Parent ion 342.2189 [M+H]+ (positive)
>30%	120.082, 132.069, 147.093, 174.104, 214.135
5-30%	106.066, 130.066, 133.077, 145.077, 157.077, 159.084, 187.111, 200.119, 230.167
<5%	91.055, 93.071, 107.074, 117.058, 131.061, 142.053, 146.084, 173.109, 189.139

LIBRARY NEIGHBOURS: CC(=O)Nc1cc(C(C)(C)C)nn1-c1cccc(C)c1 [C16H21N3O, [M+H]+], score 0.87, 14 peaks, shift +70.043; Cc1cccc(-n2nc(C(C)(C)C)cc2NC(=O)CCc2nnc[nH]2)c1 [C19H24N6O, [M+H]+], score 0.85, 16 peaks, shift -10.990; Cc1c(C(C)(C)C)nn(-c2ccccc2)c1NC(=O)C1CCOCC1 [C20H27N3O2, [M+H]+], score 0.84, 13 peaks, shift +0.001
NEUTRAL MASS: 341.2103
FORMULA: C20H27N3O2
PRECURSOR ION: C20H28N3O2+
FRAGMENTS: 230.167 C14H20N3+; 214.135 C13H16N3+; 200.119 C12H14N3+; 174.104 C10H12N3+; 157.077 C10H9N2+
SMILES: c1(C)cccc(-n2nc(C(C)(C)C)cc2NC(=O)C2CCOCC2)c1
INSTRUMENT: Bruker timsTOF Pro 2
COLLISION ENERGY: 60 eV
